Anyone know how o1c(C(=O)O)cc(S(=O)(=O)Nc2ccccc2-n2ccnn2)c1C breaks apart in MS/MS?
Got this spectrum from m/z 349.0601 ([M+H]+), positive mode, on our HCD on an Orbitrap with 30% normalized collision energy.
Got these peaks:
High, above 30% of base peak	132.068
Mid, 5-30%	188.985 [C6H5O5S+] 131.060
Low, below 5%	211.086 160.074 [C8H8N4+] 119.060 104.049
